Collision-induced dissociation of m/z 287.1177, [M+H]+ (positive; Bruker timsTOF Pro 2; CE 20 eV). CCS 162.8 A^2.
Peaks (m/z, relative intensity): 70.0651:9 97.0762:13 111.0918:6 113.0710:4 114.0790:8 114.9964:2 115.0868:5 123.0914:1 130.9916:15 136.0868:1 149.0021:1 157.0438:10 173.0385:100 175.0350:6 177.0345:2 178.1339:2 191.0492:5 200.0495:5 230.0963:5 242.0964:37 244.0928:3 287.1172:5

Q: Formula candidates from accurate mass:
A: C11H15F5N2O (-0.1 ppm), C19H14N2O (-0.7 ppm), C9H12F2N8O (+0.7 ppm), C11H18N4O3S (+1.6 ppm), C10H20ClFN2O4 (+3.0 ppm); 32 CHNOPSFCl formulas within 10 ppm
Q: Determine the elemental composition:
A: C11H18N4O3S
Q: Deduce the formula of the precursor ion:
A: C11H19N4O3S+
Q: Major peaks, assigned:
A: 242.0964 C10H16N3O2S+; 173.0385 C6H9N2O2S+; 157.0438 C6H9N2OS+; 130.9916 C3H3N2O2S+; 97.0762 C5H9N2+
Q: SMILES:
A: CC(C)n1cc(S(=O)(=O)N(CC(N)=O)C2CC2)cn1
Q: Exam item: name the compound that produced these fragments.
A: 2-[N-cyclopropyl-1-(propan-2-yl)-1H-pyrazole-4-sulfonamido]acetamide
